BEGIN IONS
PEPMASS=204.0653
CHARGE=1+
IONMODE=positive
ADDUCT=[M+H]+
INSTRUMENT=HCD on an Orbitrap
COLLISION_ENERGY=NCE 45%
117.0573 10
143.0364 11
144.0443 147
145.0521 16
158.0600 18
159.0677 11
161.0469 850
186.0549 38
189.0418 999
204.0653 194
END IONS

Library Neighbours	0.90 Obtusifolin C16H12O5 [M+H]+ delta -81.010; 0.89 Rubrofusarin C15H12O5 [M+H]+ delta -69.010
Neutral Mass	203.0582
Formula	C11H9NO3
Precursor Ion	C11H10NO3+
Fragments	189.0418 C10H7NO3+; 186.0549 C11H8NO2+; 161.0469 C9H7NO2+; 144.0443 C9H6NO+
Smiles	COc1ccc(C(=O)O)c2cnccc12
Name	5-methoxyisoquinoline-8-carboxylic acid
